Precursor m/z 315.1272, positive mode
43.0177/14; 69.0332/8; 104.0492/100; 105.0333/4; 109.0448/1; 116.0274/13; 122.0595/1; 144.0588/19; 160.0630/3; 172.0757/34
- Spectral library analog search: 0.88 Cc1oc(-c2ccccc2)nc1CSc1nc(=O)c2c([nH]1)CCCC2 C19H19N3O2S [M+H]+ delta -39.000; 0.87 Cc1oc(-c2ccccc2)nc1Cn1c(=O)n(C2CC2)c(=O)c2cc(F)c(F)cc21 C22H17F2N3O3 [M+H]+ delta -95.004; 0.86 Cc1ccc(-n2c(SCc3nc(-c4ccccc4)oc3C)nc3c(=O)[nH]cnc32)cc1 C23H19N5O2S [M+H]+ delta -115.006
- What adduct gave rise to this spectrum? [M+H]+
- Formula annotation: C16H18N4OS
- Interpreted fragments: 172.0757 C11H10NO+; 144.0588 C5H10N3S+; 116.0274 C3H6N3S+
- Connectivity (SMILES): CCn1c(C)nnc1SCc1nc(-c2ccccc2)oc1C
- Instrument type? Orbitrap ID-X
- Collision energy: NCE 60%
